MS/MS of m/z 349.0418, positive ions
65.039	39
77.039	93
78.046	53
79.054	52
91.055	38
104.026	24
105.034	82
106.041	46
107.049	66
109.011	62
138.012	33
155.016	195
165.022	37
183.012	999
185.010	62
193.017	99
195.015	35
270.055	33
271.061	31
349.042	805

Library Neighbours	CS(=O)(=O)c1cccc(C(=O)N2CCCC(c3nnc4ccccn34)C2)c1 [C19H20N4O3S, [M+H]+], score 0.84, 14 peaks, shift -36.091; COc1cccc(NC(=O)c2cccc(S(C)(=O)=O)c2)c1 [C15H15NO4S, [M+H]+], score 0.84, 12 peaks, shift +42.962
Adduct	[M+H]+
Neutral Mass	348.0335
Candidate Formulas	C16H11Cl2FN4 (+0.1 ppm), C16H13ClN2O3S (+2.8 ppm), C14H12F3O5P (-8.4 ppm), C14H12ClF3N2OS (+9.8 ppm); 136 CHNOPSFCl formulas within 10 ppm
Formula	C16H13ClN2O3S
Diagnostic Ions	105.034 = benzoyl; 77.039 = phenyl
Smiles	CN(C(=O)c1cccc(S(C)(=O)=O)c1)c1cc(Cl)ccc1C#N
Instrument	Bruker timsTOF Pro 2
Collision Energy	20/40/60 eV combined
Ccs	174.6
